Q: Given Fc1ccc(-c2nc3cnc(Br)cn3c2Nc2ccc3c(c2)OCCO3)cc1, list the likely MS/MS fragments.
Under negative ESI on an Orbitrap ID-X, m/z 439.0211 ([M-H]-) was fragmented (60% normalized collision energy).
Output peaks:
mz 78.918 abund 100 = Br-
mz 275.073 abund 9
mz 303.068 abund 27
mz 331.063 abund 5 = C18H8FN4O2-
mz 382.994 abund 4
mz 410.989 abund 2 = C18H9BrFN4O2-
